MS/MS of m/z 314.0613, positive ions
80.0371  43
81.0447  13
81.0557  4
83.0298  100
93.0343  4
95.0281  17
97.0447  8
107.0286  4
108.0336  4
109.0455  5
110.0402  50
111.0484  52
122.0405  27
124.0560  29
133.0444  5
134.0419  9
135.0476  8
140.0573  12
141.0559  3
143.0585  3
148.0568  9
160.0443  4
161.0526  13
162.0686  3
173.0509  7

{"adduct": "[M+H]+", "candidate_formulas": "C14H16ClNO3S (+0.3 ppm), C12H12FN3O4S (+2.5 ppm), C9H16ClF4NO2S (+4.4 ppm), C11H15F3NO2PS (+8.6 ppm); 68 CHNOPSFCl formulas within 10 ppm", "formula": "C12H12FN3O4S", "precursor_ion": "C12H13FN3O4S+", "fragments": "140.0573 C6H8N2O2+; 110.0402 C6H5FN+; 97.0447 C6H6F+; 81.0447 C4H5N2+; 80.0371 C4H4N2+", "smiles": "c1cc(NS(=O)(=O)c2cnn(CC(=O)OC)c2)ccc1F", "instrument": "Bruker timsTOF Pro 2", "collision_energy": "60 eV", "ccs": "170.0"}
